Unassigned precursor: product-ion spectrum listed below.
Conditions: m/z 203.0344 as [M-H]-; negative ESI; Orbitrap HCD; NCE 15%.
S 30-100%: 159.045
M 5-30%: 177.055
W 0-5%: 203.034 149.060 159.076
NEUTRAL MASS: 204.0423
FRAGMENTS: 159.045 C10H7O2-
NEUTRAL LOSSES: CO2 (carbon dioxide) to 159.045
FORMULA: C11H8O4
RDBE: 8
GROUPS: carboxylic acid, benzene ring
SMILES: Cc1c(C(=O)O)oc2ccccc2c1=O
